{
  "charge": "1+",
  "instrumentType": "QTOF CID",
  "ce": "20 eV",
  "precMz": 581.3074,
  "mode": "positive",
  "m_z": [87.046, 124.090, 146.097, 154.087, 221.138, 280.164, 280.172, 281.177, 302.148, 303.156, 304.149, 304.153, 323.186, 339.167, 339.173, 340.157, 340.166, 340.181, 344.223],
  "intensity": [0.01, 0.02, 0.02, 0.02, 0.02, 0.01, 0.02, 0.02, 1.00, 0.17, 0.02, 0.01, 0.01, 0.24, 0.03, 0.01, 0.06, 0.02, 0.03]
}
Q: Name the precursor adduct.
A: [2M+Na]+
Q: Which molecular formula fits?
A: C14H21N3O3
Q: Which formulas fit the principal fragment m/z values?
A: 302.148 C14H21N3NaO3+
Q: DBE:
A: 6
Q: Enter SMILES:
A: CCn1cc(C(=O)NC2(CC(=O)O)CCCCC2)cn1
